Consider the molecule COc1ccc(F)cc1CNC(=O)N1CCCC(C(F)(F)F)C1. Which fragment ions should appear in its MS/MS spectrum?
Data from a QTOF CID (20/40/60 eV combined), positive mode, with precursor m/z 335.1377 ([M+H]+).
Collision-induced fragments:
strong (>30%): 109.046 139.056
medium (5-30%): 83.030 97.046 111.061 117.052 [C6H7F2+] 180.064 [C7H9F3NO+] 335.139 [C15H19F4N2O2+]
weak (<5%): 77.021 [C3H3F2+] 137.055
